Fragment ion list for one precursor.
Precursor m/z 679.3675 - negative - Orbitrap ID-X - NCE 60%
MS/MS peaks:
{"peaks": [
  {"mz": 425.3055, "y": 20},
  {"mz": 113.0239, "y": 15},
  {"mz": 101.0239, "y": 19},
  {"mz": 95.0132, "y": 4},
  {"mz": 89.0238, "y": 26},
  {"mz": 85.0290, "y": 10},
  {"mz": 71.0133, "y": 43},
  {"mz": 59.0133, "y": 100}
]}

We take [M-H]-, so the intact neutral weighs 679.3675 + 1.0073 = 680.3748 Da.
Even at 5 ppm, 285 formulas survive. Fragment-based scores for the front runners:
C34H55F3O10 +0.1 ppm, 100%
C40H56O7S +0.1 ppm, 100%
C38H50F2N4O5 -0.2 ppm, 100%
C32H52N6O10 +0.4 ppm, 100%
C36H56O12 -3.5 ppm, 100%
Result: C36H56O12 (-3.5 ppm, RDBE 9). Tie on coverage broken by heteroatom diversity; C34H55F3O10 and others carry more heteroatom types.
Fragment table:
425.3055 C28H41O3-, loss of C8H14O9
101.0239 C4H5O3-, loss of C32H50O9
89.0238 C3H5O3-, loss of C33H50O9
71.0133 C3H3O2-, loss of C33H52O10
59.0133 C2H3O2-, loss of C34H52O10; acetate or sugar cross-ring ion
Matched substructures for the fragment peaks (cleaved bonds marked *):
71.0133 *C(*)(C)C(=O)O
What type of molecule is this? Prenol lipids
Reported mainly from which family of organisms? Polygalaceae
Verdict: Tenuifolin, formula C36H56O12, SMILES CC1(C)CCC2(C(=O)O)CCC3(CO)C(=CCC4C5(C)CC(O)C(OC6OC(CO)C(O)C(O)C6O)C(C)(C(=O)O)C5CCC43C)C2C1.
